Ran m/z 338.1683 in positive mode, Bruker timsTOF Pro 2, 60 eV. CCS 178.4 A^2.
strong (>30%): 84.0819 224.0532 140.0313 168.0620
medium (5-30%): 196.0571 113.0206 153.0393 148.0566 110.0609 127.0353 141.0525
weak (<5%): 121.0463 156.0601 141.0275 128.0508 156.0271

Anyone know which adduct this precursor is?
[M+H]+
Calc. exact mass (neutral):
337.1602
What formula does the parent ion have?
C17H22F2N3O2+
Neutral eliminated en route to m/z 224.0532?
C6H14N2
Give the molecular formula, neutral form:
C17H21F2N3O2
Annotated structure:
CNC1CCCN(C(=O)C2CCN(c3ccc(F)c(F)c3)C2=O)C1
